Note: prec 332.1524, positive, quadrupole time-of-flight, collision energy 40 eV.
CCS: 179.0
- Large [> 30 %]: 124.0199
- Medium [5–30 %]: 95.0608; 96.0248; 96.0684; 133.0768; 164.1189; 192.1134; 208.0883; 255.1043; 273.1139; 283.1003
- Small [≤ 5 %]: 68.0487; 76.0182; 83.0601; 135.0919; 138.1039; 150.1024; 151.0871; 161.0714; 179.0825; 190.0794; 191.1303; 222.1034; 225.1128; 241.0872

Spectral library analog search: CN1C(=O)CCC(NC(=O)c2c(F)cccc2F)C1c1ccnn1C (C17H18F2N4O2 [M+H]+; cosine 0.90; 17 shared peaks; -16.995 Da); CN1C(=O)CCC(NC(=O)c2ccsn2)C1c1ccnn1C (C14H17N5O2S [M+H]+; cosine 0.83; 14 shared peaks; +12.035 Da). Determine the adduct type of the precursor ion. [M+H]+. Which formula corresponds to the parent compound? C16H18FN5O2. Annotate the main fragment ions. 283.1003 C15H12FN4O+; 273.1139 C14H14FN4O+; 255.1043 C14H12FN4+; 208.0883 C10H11FN3O+; 192.1134 C10H14N3O+; 124.0199 C6H3FNO+; 96.0248 C5H3FN+; 95.0608 C5H7N2+. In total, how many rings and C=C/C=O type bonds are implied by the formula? 10. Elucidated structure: CN1C(=O)CCC(NC(=O)c2ccncc2F)C1c1ccnn1C.
